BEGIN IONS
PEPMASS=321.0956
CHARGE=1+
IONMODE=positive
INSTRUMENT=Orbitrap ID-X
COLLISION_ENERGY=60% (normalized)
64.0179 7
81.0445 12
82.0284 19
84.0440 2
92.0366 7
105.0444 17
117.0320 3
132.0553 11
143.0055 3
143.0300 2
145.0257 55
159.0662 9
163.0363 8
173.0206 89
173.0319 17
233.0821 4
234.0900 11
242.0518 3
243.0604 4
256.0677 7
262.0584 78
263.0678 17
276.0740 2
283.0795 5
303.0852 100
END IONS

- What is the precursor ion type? [M+H]+
- what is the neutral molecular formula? C15H11F3N4O
- Groups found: amide, benzene ring, pyridine, trifluoromethyl
- Report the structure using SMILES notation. Cc1nc2c(NC(=O)c3cccc(C(F)(F)F)c3)cccn2n1
- Proper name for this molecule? N-{2-METHYL-[1,2,4]TRIAZOLO[1,5-A]PYRIDIN-8-YL}-3-(TRIFLUOROMETHYL)BENZAMIDE
